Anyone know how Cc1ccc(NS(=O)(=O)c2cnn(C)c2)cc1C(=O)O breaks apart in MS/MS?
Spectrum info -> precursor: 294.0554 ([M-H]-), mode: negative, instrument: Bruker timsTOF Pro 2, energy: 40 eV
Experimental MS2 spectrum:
"peak_mz","Abundance","Ion"
"79.031","7","C4H3N2-"
"81.047","17","C4H5N2-"
"104.051","2","C7H6N-"
"105.059","9","C7H7N-"
"106.067","100","C7H8N-"
"142.993","13","C4H3N2O2S-"
"145.008","18","C4H5N2O2S-"
CCS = 159.7
